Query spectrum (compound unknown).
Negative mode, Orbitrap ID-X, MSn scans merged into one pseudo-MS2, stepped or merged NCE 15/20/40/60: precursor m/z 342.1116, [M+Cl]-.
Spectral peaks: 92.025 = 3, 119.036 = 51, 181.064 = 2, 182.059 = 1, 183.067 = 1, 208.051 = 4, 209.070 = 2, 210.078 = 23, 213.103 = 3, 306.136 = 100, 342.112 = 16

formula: C17H17N5O
groups: amide, benzene ring
smiles: O=C(Nc1cccc(-c2ccc3nncn3n2)c1)C1CCCC1
